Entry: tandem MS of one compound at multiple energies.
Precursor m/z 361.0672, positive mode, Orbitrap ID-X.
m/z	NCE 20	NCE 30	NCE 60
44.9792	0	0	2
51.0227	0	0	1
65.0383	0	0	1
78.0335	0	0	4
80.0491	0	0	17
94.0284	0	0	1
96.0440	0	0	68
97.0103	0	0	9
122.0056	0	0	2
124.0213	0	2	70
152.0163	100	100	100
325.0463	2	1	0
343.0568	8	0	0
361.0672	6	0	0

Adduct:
[M+H]+
Identify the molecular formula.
C17H16N2O3S2
Canonical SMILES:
CSc1ncccc1C(=O)NCC(O)(c1ccoc1)c1cccs1
